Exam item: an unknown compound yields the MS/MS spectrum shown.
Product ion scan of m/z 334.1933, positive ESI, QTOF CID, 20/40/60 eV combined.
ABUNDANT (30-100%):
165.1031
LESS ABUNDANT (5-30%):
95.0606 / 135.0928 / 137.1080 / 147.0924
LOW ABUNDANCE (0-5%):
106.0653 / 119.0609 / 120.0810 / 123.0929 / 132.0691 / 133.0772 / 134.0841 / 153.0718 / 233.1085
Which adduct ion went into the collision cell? [M+H]+. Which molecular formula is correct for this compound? C18H24FN3O2. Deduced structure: c1nn(C)cc1C1OCCC1CNCCc1ccc(OC)c(F)c1.
